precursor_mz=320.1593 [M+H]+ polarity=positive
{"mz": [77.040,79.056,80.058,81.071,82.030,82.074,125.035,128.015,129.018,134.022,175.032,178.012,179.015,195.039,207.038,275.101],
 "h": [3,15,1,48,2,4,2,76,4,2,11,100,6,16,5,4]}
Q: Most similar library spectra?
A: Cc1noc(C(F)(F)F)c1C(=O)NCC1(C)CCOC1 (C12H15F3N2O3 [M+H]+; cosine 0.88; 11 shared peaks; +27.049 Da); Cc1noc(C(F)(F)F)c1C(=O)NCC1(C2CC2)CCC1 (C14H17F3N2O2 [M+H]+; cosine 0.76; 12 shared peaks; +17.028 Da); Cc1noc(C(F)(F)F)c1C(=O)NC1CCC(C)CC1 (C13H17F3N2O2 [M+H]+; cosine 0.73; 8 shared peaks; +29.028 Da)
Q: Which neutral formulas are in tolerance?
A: C16H24ClF2NO (+1.8 ppm), C14H23F2N3OS (-3.0 ppm), C14H20F3N3O2 (+4.0 ppm), C19H23ClFN (+5.4 ppm); 31 CHNOPSFCl formulas within 10 ppm
Q: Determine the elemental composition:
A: C14H20F3N3O2
Q: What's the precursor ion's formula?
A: C14H21F3N3O2+
Q: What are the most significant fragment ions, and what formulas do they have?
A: 275.101 C12H14F3N2O2+, 207.038 C7H6F3N2O2+, 195.039 C6H6F3N2O2+, 178.012 C6H3F3NO2+, 175.032 C6H5F2N2O2+, 81.071 C6H9+
Q: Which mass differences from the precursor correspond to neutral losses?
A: C2H7N (dimethylamine or ethylamine) to 275.101
Q: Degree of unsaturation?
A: 5
Q: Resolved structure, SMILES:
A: C1(CNC(=O)c2c(C)noc2C(F)(F)F)(N(C)C)CCCC1
Q: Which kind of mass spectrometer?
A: Bruker timsTOF Pro 2
Q: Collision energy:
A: 40 eV
